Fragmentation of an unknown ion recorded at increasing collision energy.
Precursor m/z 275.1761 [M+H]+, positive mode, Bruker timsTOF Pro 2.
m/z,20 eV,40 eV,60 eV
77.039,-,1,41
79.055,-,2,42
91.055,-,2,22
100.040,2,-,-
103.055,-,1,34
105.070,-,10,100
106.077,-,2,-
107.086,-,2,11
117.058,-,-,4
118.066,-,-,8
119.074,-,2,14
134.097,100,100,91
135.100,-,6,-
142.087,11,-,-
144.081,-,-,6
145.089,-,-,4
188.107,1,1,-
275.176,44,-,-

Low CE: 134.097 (C9H12N+) most intense. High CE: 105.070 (C8H9+) most intense.
Main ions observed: 142.087 C7H12NO2+, 134.097 C9H12N+, 119.074 C8H9N+, 107.086 C8H11+, 105.070 C8H9+, 103.055 C8H7+, 91.055 C7H7+, 77.039 C6H5+. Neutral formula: C16H22N2O2. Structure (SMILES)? Cc1cccc(N2CC(C(=O)NC(C)C)CC2=O)c1C.
